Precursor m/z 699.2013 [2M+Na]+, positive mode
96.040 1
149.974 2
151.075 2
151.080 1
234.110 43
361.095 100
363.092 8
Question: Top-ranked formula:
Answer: C14H18N4O4S
Question: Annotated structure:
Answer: COc1ccc(CN(CCO)C(=O)Nc2nncs2)c(OC)c1
Question: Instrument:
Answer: Bruker timsTOF Pro 2
Question: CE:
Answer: 40 eV
Question: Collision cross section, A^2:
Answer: 245.6
